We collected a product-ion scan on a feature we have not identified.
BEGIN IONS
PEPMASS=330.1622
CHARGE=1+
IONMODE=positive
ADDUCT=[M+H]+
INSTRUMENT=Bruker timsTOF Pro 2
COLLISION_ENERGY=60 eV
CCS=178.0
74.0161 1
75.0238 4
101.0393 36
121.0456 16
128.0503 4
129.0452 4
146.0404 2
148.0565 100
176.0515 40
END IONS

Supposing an [M+H]+ ion, M works out to 330.1622 - 1.0073 = 329.1549 Da.
How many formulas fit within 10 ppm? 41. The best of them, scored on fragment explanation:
C11H20FN9S +0.9 ppm, 100%
C18H20FN3O2 +2.9 ppm, 100%
C11H17F2N9O +7.6 ppm, 100%
C23H20FN -9.3 ppm, 98%
Peak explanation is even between C18H20FN3O2 and C11H20FN9S. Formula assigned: C18H20FN3O2 (+2.9 ppm, RDBE 10).
Key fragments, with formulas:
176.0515 C10H7FNO+, loss of C8H14N2O
148.0565 C9H7FN+, loss of C9H14N2O2
121.0456 C8H6F+, loss of C10H15N3O2
Explained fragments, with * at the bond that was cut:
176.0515 *Cc1ccc(-c2ncco2)cc1F
Compound: NC(=O)C12CCCC1CN(Cc1ccc(-c3ncco3)cc1F)C2; Formula: C18H20FN3O2
